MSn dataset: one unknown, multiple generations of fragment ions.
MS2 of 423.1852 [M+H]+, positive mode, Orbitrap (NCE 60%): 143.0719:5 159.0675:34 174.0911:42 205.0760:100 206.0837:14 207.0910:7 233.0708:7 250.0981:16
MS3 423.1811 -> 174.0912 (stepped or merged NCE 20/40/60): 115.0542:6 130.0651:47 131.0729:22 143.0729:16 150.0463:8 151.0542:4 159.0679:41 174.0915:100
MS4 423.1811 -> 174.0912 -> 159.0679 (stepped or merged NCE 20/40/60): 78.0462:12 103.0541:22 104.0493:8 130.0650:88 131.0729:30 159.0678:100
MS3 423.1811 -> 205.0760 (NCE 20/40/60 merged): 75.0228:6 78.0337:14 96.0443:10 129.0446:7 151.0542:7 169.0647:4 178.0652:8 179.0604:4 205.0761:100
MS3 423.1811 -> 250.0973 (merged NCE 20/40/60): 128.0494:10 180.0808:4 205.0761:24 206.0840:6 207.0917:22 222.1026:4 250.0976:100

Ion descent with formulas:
C23H27N4O2S+ -(C9H18N2O2S)-> C14H9N2+
{"formula": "C23H26N4O2S", "smiles": "Cc1ccccc1-c1ccc(N2CCN(S(=O)(=O)CCc3ccccc3)CC2)nn1"}
